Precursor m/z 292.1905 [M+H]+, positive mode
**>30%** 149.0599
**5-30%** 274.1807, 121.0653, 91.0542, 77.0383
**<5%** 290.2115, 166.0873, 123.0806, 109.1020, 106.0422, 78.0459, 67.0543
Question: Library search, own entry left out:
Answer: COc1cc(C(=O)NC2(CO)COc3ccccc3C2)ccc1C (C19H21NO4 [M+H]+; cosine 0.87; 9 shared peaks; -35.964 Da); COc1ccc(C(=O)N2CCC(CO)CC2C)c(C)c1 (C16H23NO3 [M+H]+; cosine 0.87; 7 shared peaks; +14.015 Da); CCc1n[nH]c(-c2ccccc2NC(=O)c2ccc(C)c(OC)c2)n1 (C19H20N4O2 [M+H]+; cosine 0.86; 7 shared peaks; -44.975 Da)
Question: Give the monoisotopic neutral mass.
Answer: 291.1834
Question: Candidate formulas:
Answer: C17H25NO3 (-0.8 ppm), C10H22FN7O2 (+4.5 ppm), C14H26FNO4 (-4.7 ppm), C13H21N7O (+8.5 ppm); 10 CHNOPSFCl formulas within 10 ppm
Question: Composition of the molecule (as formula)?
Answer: C17H25NO3
Question: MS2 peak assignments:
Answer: 274.1807 C17H24NO2+; 149.0599 C9H9O2+; 121.0653 C8H9O+
Question: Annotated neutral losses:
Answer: H2O (water) to 274.1807
Question: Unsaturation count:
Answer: 6
Question: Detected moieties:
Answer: amide, alcohol, methoxy, benzene ring
Question: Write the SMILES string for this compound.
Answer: C1CCCC(O)(CNC(=O)c2ccc(OC)cc2C)CC1
Question: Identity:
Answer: N-[(1-hydroxycycloheptyl)methyl]-4-methoxy-2-methylbenzamide
Question: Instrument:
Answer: Bruker timsTOF Pro 2
Question: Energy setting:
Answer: stepped 20/40/60 eV
Question: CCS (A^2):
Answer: 172.8
